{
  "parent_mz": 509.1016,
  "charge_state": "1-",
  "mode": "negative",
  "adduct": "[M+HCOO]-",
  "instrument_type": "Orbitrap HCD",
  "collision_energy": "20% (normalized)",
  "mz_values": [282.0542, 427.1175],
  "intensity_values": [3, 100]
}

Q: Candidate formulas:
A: C22H18Cl2N8 (+0.5 ppm), C26H17N4O3P (-0.9 ppm), C16H25Cl2F3N4O2S (+1.4 ppm), C22H14F2N6O4 (-2.3 ppm); 203 CHNOPSFCl formulas within 5 ppm
Q: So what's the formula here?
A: C22H18Cl2N8
Q: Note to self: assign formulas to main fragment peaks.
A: 427.1175 C22H16ClN8-
Q: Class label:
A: Organoheterocyclic compounds > Diazines > Pyrimidines and pyrimidine derivatives
Q: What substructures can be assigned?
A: nitrile, benzene ring, pyridine, imidazole, pyrimidine, aryl chloride
Q: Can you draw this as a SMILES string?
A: Cc1cnc(-c2cnc(NCCNc3ccc(C#N)cn3)nc2-c2ccc(Cl)cc2Cl)[nH]1
